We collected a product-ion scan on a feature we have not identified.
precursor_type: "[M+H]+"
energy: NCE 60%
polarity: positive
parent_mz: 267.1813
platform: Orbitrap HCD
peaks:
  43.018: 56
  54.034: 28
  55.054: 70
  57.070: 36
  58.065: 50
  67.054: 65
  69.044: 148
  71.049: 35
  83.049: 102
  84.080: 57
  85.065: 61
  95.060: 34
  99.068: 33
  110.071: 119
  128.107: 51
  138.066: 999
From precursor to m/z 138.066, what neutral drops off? C7H15NO. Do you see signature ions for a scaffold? 57.070 = butyl cation. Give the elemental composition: C13H22N4O2. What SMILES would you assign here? CCN(CC1CCCO1)C(=O)Nc1cc(C)nn1C. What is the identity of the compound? 1-(1,3-dimethyl-1H-pyrazol-5-yl)-3-ethyl-3-[(oxolan-2-yl)methyl]urea.
